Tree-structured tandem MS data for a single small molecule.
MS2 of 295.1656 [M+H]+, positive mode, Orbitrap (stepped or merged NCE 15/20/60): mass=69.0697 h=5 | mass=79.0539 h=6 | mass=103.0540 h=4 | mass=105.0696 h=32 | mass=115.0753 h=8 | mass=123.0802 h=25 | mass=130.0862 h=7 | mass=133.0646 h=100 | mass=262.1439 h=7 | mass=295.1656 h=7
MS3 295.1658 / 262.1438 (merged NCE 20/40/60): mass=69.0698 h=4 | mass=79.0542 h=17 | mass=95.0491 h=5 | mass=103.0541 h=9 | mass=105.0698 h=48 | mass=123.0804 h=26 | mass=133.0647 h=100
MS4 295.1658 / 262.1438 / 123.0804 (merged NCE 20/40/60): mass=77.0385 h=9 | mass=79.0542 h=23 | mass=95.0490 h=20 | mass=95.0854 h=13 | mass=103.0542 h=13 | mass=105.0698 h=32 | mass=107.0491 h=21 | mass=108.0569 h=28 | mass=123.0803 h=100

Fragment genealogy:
C15H23N2O4+, minus H3NO gives C15H20NO3+
Formula: C15H22N2O4
Class: Benzoic acids and derivatives
Smiles: Cc1cc(C)cc(C(=O)NOCCCCCC(=O)NO)c1
